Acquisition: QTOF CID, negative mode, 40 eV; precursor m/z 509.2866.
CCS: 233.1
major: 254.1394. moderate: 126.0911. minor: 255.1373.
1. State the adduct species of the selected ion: [2M-H]-
2. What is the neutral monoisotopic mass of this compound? 255.1471
3. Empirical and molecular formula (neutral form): C13H21NO4
4. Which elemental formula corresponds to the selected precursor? C26H41N2O8-
5. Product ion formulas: 254.1394 C13H20NO4-; 126.0911 C7H12NO-
6. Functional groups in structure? carboxylic acid, amide, alcohol, piperidine
7. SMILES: N1(C(=O)C2(C)CCCC2)CCC(O)(C(=O)O)CC1
